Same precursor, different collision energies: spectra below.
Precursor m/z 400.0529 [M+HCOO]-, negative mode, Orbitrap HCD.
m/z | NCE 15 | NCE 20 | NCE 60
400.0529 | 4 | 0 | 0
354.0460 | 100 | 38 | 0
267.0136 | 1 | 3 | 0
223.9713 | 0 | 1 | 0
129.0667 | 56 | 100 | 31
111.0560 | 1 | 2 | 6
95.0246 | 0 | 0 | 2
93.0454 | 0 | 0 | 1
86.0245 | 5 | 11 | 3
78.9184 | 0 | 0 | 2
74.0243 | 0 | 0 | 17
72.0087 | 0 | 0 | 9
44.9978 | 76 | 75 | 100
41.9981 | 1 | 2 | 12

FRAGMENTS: 354.0460 C14H17BrN3O3-; 129.0667 C5H9N2O2-; 86.0245 C3H4NO2-; 74.0243 C2H4NO2-; 41.9981 CNO-
FORMULA: C14H18BrN3O3
SMILES: C(N)(=O)C1CN(C(=O)NC(C)c2ccc(Br)cc2)CCO1
